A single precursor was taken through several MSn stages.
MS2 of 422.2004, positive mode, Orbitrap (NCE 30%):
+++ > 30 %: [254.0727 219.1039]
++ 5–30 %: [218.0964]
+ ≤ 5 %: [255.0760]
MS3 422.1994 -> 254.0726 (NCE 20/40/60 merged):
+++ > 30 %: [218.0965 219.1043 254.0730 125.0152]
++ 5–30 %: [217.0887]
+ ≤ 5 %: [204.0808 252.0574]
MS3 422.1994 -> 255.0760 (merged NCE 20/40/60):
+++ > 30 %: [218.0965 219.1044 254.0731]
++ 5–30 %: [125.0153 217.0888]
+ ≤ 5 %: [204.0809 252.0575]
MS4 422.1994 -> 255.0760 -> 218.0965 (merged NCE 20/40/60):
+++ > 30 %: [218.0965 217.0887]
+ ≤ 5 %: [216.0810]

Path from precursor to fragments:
C25H29ClN3O+ -(C9H16N2O)-> C16H13ClN+
Adduct: [M+H]+
Formula: C25H28ClN3O
Smiles: O=C(NC1CC1)C1CCN(Cc2cc3ccccc3n2Cc2cccc(Cl)c2)CC1
Name: 1-({1-[(3-CHLOROPHENYL)METHYL]-1H-INDOL-2-YL}METHYL)-N-CYCLOPROPYLPIPERIDINE-4-CARBOXAMIDE
